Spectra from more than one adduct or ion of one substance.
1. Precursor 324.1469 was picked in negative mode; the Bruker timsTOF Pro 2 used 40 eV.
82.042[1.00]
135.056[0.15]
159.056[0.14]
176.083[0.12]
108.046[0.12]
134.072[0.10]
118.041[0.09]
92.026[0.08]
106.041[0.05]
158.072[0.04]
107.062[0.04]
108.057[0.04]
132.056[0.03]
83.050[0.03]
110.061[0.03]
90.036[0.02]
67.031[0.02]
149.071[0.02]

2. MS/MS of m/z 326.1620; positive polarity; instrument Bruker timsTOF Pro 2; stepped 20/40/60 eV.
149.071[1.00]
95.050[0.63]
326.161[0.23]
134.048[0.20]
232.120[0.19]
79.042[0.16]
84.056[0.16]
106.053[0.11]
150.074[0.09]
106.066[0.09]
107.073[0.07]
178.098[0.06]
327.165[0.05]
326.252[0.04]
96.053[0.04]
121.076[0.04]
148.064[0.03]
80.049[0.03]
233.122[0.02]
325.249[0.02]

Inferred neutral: 325.1542 from 324.1469 as [M-H]-; 325.1547 from 326.1620 as [M+H]+
Formula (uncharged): C17H19N5O2. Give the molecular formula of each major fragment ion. from the [M-H]- precursor, 176.083 C9H10N3O-, 159.056 C9H7N2O-, 135.056 C7H7N2O-, 134.072 C7H8N3-, 82.042 C3H4N3-. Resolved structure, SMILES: Cc1ccc(Cn2nccc2NC(=O)NC(C)c2ccncc2)o1.
